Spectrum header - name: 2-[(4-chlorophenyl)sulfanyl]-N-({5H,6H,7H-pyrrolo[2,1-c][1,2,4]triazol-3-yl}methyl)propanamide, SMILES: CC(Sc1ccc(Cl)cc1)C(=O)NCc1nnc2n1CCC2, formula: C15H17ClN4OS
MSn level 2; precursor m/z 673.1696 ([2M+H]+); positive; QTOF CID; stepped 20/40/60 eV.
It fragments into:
         m/z    intensité  attribution
--------------------------------------
     337.088         1.00 C15H18ClN4OS+
     139.098         0.25     C6H11N4+
     137.083         0.05      C6H9N4+
     136.088         0.02
     122.071         0.06      C6H8N3+
